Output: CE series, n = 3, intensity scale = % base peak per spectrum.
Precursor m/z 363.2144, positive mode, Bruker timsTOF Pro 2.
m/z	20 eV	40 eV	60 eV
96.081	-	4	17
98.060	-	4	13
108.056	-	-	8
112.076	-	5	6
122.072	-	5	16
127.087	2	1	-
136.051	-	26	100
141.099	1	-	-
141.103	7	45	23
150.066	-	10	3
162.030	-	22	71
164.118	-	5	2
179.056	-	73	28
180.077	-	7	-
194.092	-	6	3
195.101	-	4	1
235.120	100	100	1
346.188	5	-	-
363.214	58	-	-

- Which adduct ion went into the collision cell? [M+H]+
- Label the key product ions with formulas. 235.120 C11H15N4O2+; 179.056 C7H7N4O2+; 162.030 C7H4N3O2+; 141.103 C7H13N2O+; 98.060 C5H8NO+; 96.081 C6H10N+
- Top-ranked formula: C17H26N6O3
- SMILES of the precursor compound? O=c1[nH]c(=O)n(CCCC)c2nc(CN3CCC(C(N)=O)CC3)n(C)c12
